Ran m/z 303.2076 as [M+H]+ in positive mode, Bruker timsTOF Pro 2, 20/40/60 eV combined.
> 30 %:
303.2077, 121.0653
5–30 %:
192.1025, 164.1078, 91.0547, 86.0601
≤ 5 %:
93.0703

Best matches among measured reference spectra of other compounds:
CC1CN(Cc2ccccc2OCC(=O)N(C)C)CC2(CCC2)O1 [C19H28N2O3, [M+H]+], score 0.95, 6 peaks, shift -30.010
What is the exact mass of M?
302.1994
Formula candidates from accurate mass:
C18H26N2O2 (+3.0 ppm), C8H24F2N8O2 (+4.3 ppm), C13H24F2N6 (-9.0 ppm), C15H27F5 (-9.8 ppm); 12 CHNOPSFCl formulas within 10 ppm
Top-ranked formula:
C18H26N2O2
Write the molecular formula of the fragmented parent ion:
C18H27N2O2+
Assign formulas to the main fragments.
192.1025 C11H14NO2+; 164.1078 C10H14NO+; 121.0653 C8H9O+; 91.0547 C7H7+; 86.0601 C4H8NO+
Connectivity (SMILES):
C1CN(Cc2ccccc2OCC(=O)N(C)C)CCC1C=C
